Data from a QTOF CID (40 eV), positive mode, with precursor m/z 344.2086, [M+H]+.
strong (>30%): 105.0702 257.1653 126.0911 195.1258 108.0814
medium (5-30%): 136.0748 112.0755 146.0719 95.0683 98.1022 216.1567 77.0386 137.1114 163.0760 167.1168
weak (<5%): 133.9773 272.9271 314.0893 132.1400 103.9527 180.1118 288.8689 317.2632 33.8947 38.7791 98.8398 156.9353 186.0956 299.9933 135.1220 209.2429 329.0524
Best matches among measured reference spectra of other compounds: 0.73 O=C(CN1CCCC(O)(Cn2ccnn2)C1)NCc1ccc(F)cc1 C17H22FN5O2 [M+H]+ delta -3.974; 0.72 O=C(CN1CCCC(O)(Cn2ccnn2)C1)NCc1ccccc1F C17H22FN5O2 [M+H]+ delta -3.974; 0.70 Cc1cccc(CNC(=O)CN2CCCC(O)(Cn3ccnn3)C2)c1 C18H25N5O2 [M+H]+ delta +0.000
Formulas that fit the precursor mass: C18H25N5O2 (+1.5 ppm), C14H30FNO7 (+2.0 ppm), C15H29ClF3N3 (+3.2 ppm), C18H30FNO2S (+9.3 ppm); 29 CHNOPSFCl formulas within 10 ppm
Which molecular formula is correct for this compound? C18H25N5O2
Main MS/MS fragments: 257.1653 C16H21N2O+, 195.1258 C9H15N4O+, 146.0719 C8H8N3+, 136.0748 C8H10NO+, 126.0911 C7H12NO+, 112.0755 C6H10NO+, 108.0814 C7H10N+, 105.0702 C8H9+
Characteristic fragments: 77.0386 = phenyl
What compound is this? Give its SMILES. n1(CC2(O)CCCN(CC(=O)NCc3ccc(C)cc3)C2)ccnn1
